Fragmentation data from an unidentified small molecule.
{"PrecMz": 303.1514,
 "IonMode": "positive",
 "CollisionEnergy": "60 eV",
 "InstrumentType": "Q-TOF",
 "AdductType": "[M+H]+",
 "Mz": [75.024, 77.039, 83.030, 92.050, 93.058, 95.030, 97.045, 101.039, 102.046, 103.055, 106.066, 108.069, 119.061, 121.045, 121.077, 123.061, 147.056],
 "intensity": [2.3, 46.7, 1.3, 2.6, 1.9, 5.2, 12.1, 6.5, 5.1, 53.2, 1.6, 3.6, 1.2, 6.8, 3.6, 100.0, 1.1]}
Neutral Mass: 302.1431
Precursor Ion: C17H20FN2O2+
Formula: C17H19FN2O2
Rdbe: 9
Groups: amide, methoxy, aniline nitrogen, benzene ring, aryl fluoride
Name: N-(3-{[(5-fluoro-2-methylphenyl)methyl]amino}phenyl)-2-methoxyacetamide
Smiles: COCC(=O)Nc1cccc(NCc2cc(F)ccc2C)c1
